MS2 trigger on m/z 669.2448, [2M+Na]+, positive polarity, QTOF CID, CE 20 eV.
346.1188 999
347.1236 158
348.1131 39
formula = C17H22ClNO3
